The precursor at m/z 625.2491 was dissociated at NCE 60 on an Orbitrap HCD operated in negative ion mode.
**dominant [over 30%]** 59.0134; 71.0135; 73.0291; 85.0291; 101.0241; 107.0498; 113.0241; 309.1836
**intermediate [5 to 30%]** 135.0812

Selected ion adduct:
[M+HCOO]-
Determine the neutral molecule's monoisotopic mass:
580.2520
From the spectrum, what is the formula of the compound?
C29H40O12
Diagnostic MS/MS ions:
113.0241 = hexuronic-acid or hexose ring fragment; 59.0134 = acetate or sugar cross-ring ion
Hydrogen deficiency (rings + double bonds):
10
Deduced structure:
CC12CCC3C(CCC4(OC5OC(CO)C(O)C(O)C5O)C5OC5CCC34O)C1(O)CC(O)C2c1ccc(=O)oc1
